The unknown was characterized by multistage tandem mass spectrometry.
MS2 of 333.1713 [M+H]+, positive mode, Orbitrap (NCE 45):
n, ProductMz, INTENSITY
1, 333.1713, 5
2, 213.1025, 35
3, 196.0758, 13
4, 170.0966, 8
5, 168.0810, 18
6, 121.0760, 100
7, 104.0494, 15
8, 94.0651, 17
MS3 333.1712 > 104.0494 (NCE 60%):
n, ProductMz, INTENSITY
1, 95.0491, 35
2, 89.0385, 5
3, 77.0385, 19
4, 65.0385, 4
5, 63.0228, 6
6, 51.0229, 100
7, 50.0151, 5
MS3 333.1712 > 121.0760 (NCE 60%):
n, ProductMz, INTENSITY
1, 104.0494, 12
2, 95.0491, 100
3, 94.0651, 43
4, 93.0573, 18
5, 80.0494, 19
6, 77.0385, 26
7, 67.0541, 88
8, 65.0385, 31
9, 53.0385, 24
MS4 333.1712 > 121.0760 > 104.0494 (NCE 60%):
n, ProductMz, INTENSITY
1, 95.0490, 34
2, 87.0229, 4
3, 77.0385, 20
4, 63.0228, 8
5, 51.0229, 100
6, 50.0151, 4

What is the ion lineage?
C20H21N4O+ -(C13H15N3O)-> C7H6N+
C20H21N4O+ -(C13H12N2O)-> C7H9N2+ -(H3N)-> C7H6N+
FORMULA: C20H20N4O
SMILES: O=C(NC1CCc2nc[nH]c2C1)c1cc(C2CC2)nc2ccccc12
